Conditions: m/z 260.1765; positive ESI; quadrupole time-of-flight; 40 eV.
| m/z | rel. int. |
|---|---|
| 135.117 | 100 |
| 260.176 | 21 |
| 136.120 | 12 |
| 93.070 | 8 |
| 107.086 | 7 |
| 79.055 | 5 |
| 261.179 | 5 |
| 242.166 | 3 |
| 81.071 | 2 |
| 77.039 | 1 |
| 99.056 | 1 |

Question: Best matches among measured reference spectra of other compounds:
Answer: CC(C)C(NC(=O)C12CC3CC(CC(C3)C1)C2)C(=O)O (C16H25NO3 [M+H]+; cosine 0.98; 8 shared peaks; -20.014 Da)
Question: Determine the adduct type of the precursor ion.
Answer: [M+H]+
Question: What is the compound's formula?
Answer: C15H21N3O
Question: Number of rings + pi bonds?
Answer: 7
Question: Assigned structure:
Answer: Cc1cc(NC(=O)C23CC4CC(CC(C4)C2)C3)[nH]n1
